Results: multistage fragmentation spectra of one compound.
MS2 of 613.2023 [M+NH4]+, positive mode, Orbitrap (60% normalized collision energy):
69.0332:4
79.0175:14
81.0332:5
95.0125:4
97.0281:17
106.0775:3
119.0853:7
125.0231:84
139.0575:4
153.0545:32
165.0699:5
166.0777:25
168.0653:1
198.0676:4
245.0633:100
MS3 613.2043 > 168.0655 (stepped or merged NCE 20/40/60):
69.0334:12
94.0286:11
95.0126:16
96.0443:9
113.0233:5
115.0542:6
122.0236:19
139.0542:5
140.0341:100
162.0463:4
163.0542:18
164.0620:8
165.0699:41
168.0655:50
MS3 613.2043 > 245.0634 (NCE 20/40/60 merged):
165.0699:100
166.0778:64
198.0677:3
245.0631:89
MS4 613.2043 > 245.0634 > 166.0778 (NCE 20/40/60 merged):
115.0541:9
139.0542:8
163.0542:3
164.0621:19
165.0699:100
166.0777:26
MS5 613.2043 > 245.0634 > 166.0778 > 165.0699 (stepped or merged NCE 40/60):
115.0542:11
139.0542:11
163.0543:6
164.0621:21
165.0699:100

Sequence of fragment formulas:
C31H37N2O7S2+ -(C23H27NO4S2)-> C8H10NO3+
C31H37N2O7S2+ -(C17H24N2O5S)-> C14H13O2S+ -(CH3O2S)-> C13H10+ -(H)-> C13H9+
Formula	C31H33NO7S2
Smiles	c1cc(-c2cccc(S(C)(=O)=O)c2)ccc1CN(Cc1ccc(C(=O)OCC)o1)S(=O)(=O)c1c(C)cc(C)cc1C
